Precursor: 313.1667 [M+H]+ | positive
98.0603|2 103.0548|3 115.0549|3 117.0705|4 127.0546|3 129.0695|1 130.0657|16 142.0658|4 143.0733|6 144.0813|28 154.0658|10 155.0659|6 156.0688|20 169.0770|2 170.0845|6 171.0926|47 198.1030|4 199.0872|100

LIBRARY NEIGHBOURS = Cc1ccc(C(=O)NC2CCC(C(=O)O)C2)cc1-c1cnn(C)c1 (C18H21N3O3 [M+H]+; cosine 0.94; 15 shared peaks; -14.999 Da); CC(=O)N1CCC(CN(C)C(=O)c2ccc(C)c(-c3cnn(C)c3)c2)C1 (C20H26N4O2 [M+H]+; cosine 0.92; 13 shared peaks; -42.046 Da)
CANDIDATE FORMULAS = C17H20N4O2 (+2.6 ppm), C9H24N6O4S (+4.6 ppm), C11H25ClN4O4 (+9.6 ppm); 31 CHNOPSFCl formulas within 10 ppm
FORMULA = C17H20N4O2
FRAGMENTS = 199.0872 C12H11N2O+, 171.0926 C11H11N2+, 144.0813 C10H10N+
SMILES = Cn1cc(-c2cc(C(=O)NC3(C)CCNC3=O)ccc2C)cn1
INSTRUMENT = Bruker timsTOF Pro 2
COLLISION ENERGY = 40 eV
CCS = 182.2
